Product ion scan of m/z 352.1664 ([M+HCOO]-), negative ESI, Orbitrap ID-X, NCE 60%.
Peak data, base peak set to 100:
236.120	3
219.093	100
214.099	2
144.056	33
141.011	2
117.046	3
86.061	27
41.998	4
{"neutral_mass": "307.1685", "precursor_ion": "C20H22N3O3-", "fragments": "219.093 C15H11N2-; 144.056 C8H6N3-; 117.046 C7H5N2-; 86.061 C4H8NO-; 41.998 CNO-", "diagnostic_ions": "41.998 = cyanate", "formula": "C19H21N3O", "rdbe": "11", "groups": "amide, benzene ring, imidazole", "smiles": "CC(C)C(=O)NC(Cc1ccccc1)c1nc2ccccc2[nH]1"}
